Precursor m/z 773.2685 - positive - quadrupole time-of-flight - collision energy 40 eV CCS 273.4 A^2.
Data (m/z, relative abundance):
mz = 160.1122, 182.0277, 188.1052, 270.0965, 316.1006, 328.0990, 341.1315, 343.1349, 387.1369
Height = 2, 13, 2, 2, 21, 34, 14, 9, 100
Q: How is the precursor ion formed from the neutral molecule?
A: [2M+H]+
Q: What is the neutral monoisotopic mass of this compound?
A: 386.1300
Q: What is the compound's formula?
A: C20H22N2O4S
Q: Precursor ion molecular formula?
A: C40H45N4O8S2+
Q: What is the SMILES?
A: O=C(c1ccc(CNC(C)=O)s1)N1CCC(C(=O)O)(c2ccccc2)CC1
